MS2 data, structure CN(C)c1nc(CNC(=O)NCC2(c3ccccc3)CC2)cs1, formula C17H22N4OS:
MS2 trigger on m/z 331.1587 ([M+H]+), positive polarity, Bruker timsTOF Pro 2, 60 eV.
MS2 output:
> 30 %: m/z 97.0763 [C5H9N2+]; 141.0485 [C6H9N2S+]
5–30 %: m/z 70.9953; 71.0606 [C3H7N2+]; 91.0545 [C7H7+]; 100.0218 [C4H6NS+]; 103.0547 [C8H7+]; 114.0375
